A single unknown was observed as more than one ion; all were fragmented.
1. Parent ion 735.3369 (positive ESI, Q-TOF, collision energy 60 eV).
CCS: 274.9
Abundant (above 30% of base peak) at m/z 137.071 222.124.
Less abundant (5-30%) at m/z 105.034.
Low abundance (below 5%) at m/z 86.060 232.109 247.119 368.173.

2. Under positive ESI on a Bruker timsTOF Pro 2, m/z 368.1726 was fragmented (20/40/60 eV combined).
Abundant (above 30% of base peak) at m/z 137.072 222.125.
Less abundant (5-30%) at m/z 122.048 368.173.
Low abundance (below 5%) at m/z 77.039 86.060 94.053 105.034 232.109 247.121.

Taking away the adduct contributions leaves 367.1648 from 735.3369 as [2M+H]+, 367.1653 from 368.1726 as [M+H]+.
Anyone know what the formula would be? C19H21N5O3. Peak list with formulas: from the [M+H]+ precursor, 222.125 C11H16N3O2+; 137.072 C7H9N2O+. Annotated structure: CC(C)c1cc(C(=O)N2CCOCC2c2noc(-c3ccccc3)n2)n[nH]1.
